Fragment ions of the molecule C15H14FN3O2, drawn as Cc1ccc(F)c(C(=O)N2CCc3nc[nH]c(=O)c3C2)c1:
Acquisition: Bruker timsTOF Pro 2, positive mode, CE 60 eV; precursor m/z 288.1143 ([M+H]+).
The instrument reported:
strong (>30%): 83.030 109.045 [C7H6F+] 137.041 [C8H6FO+]
medium (5-30%): 68.049 [C4H6N+] 80.050 96.045 123.056
weak (<5%): 89.039 [C7H5+] 95.060 [C5H7N2+] 95.063 108.044 [C6H6NO+]
CCS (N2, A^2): 167.8
